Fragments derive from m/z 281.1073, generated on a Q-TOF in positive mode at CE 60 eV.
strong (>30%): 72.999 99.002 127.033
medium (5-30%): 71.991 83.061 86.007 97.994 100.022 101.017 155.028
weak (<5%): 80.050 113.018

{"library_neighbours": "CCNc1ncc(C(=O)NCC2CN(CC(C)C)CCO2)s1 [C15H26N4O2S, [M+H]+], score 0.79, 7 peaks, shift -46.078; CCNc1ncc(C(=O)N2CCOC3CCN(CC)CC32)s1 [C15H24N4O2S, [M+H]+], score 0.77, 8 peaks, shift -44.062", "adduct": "[M+H]+", "candidate_formulas": "C12H13F5N2 (+0.5 ppm), C12H16N4O2S (+2.2 ppm), C17H13FN2O (-4.2 ppm), C7H17ClN8S (+5.3 ppm); 28 CHNOPSFCl formulas within 10 ppm", "formula": "C12H16N4O2S", "fragments": "155.028 C6H7N2OS+, 127.033 C5H7N2S+, 101.017 C3H5N2S+, 99.002 C3H3N2S+, 97.994 C3H2N2S+, 86.007 C3H4NS+, 83.061 C4H7N2+, 80.050 C5H6N+", "name": "2-[2-(ethylamino)-1,3-thiazole-5-carbonyl]-2-azabicyclo[2.1.1]hexane-1-carboxamide", "smiles": "CCNc1ncc(C(=O)N2CC3CC2(C(N)=O)C3)s1"}
